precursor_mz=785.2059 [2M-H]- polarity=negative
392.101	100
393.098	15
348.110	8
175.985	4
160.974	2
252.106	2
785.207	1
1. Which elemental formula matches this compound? C19H23NO4S2
2. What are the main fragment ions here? 392.101 C19H22NO4S2-, 348.110 C18H22NO2S2-, 175.985 C5H6NO2S2-
3. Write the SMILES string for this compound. N1(S(=O)(=O)c2sccc2C)CCC(C(CC(=O)O)c2ccccc2)CC1
4. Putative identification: 3-{1-[(3-methylthiophen-2-yl)sulfonyl]piperidin-4-yl}-3-phenylpropanoic acid
5. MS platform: Bruker timsTOF Pro 2
6. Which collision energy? stepped 20/40/60 eV
7. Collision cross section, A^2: 262.8
